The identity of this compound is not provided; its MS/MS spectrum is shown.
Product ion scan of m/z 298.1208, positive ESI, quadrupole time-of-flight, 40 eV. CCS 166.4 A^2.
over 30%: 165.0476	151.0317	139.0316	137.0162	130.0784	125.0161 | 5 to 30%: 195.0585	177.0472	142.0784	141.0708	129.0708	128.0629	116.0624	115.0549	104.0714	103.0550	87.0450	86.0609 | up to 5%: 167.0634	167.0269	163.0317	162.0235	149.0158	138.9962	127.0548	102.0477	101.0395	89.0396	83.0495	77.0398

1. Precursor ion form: [M+H]+
2. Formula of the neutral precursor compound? C15H20ClNO3
3. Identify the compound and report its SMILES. O=C(O)CCCNC1(c2ccc(Cl)cc2)CCOCC1
